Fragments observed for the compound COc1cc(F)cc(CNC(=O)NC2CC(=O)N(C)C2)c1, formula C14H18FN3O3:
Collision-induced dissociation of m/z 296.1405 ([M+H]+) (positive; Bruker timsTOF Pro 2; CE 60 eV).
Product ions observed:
70.0658 (17), 83.0304 (12), 91.0548 (6), 95.0301 (4), 96.0379 (11), 98.0606 (100), 109.0453 (29), 139.0561 (18)
